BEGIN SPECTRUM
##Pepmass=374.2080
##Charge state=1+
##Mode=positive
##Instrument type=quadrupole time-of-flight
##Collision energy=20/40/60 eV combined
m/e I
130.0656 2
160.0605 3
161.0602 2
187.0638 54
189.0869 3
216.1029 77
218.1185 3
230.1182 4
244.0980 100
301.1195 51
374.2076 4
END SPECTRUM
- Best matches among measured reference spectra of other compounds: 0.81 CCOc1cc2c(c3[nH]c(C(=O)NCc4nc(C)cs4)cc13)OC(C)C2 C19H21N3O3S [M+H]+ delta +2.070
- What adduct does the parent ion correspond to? [M+H]+
- What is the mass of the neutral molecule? 373.2002
- Composition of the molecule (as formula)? C20H27N3O4
- Assigned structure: CCOc1cc2c(c3[nH]c(C(=O)NCC(=O)NC(C)(C)C)cc13)OC(C)C2
- Name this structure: N-tert-butyl-2-({5-ethoxy-2-methyl-2H,3H,8H-furo[3,2-g]indol-7-yl}formamido)acetamide
